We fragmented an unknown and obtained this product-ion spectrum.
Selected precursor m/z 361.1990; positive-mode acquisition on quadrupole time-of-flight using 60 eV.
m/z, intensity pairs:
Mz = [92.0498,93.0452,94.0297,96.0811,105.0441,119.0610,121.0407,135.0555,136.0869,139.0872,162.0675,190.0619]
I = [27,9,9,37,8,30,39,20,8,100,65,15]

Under [M+H]+, neutral M equals 361.1990 - 1.0073 = 360.1917 Da.
Mass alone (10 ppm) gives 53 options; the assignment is C17H24N6O3, error +2.0 ppm, RDBE 9.
Given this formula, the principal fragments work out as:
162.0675 C8H8N3O+, loss of C9H17N3O2
139.0872 C7H11N2O+, loss of C10H14N4O2
121.0407 C6H5N2O+, loss of C11H20N4O2
119.0610 C7H7N2+, loss of C10H18N4O3
96.0811 C6H10N+, loss of C11H15N5O3
Rough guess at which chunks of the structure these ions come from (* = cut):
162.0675 *Nc1cc(-c2ccco2)nn1C
96.0811 *CN1CCC(*)CC1
Annotated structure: 2-[4-({[3-(furan-2-yl)-1-methyl-1H-pyrazol-5-yl]carbamoyl}amino)piperidin-1-yl]-N-methylacetamide (C17H24N6O3), N1(CC(=O)NC)CCC(NC(=O)Nc2cc(-c3ccco3)nn2C)CC1
